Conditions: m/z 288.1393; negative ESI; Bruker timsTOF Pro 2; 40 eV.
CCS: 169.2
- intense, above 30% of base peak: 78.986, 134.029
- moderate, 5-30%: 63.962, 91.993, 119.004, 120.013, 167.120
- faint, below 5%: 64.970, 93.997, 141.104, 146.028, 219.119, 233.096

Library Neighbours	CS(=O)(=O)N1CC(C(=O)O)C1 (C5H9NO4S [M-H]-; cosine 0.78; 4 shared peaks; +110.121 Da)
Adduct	[M-H]-
Neutral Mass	289.1460
Formula	C12H23N3O3S
Smiles	CC1CCN(C(=O)NCCS(=O)(=O)NC2CC2)CC1
